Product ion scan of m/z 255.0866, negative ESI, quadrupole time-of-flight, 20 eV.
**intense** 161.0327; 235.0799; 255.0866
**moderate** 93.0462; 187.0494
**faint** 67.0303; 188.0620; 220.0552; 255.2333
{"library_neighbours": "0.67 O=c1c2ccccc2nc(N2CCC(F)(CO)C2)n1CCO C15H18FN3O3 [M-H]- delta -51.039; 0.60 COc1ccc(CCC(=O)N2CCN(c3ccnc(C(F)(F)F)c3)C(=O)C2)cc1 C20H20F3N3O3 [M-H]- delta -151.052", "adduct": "[M-H]-", "neutral_mass": "256.0936", "formula": "C11H11F3N4", "neutral_losses": "FH (hydrogen fluoride) to 235.0799", "groups": "pyridine, pyrazole, trifluoromethyl", "smiles": "FC(F)(F)c1ccc(NC(C)c2cn[nH]c2)nc1"}
